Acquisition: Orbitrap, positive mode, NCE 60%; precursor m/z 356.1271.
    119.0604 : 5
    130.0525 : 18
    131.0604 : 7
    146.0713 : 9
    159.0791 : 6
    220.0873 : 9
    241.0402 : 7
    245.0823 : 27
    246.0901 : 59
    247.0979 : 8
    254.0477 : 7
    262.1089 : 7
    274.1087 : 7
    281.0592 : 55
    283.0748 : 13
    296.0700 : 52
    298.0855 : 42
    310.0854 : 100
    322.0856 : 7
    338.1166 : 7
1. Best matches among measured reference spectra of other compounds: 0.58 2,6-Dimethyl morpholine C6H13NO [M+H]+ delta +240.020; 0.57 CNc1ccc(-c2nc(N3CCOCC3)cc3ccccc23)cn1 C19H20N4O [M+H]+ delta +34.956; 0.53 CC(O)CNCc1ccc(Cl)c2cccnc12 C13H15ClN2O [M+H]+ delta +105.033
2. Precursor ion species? [M+H]+
3. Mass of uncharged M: 355.1200
4. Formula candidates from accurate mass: C18H18ClN5O (-0.5 ppm), C13H23FNO7P (+0.6 ppm), C18H26ClNS2 (+0.9 ppm), C13H18ClF4N5 (+3.2 ppm); 39 CHNOPSFCl formulas within 5 ppm
5. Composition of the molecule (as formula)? C18H18ClN5O
6. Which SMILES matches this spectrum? OCCCNc1cc(-c2ccnc(Nc3cccc(Cl)c3)n2)ccn1
